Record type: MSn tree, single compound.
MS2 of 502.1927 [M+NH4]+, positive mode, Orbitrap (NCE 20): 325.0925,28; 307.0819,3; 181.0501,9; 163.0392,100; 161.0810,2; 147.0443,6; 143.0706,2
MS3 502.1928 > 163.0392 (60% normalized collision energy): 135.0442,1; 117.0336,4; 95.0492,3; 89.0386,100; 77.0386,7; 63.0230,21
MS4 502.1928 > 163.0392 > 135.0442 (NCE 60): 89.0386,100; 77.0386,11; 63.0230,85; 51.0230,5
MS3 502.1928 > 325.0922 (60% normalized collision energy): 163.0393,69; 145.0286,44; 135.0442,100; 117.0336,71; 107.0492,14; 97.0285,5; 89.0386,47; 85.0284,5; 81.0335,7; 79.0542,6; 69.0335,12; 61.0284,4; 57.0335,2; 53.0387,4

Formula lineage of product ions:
C22H32NO12+ -(C13H25NO9)-> C9H7O3+ -(CO)-> C8H7O2+
C22H32NO12+ -(C7H15NO4)-> C15H17O8+
FORMULA	C22H28O12
CLASS	Hydroxycinnamic acids and derivatives
SMILES	CC(COC1OC(COC(=O)C=Cc2ccc(O)c(O)c2)C(O)C(O)C1O)C1(O)COC(=O)C1
